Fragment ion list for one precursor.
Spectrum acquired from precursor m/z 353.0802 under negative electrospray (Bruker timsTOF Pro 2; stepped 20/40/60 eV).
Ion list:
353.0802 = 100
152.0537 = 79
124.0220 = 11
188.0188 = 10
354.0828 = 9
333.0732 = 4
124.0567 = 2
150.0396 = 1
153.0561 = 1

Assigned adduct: [M-H]-. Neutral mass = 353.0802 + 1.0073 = 354.0875 Da.
Mass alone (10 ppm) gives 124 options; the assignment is C16H19FN2O2S2, error +0.8 ppm, RDBE 8.
Fragment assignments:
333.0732 C16H17N2O2S2-, loss of hydrogen fluoride (FH)
188.0188 C7H7FNO2S-, loss of C9H11NS
152.0537 C8H10NS-, loss of C8H8FNO2S
124.0220 C6H6NS-, loss of C10H12FNO2S
Matched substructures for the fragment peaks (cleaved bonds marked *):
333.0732 *c1ccc(C)cc1S(=O)(=O)NCCc1nc2c(s1)CCCC2
188.0188 *NS(=O)(=O)c1cc(C)ccc1F
152.0537 *Cc1nc2c(s1)CCCC2
Compound: 2-fluoro-5-methyl-N-[2-(4,5,6,7-tetrahydro-1,3-benzothiazol-2-yl)ethyl]benzene-1-sulfonamide. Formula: C16H19FN2O2S2. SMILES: s1c(CCNS(=O)(=O)c2cc(C)ccc2F)nc2c1CCCC2.
